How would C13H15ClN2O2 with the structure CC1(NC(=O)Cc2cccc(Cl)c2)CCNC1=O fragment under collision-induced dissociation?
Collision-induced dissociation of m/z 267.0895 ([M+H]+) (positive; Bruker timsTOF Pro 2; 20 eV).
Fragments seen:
87.0916:22; 98.0600:27; 115.0868:100
125.0155:14; 267.0900:11
Collision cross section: 158.6
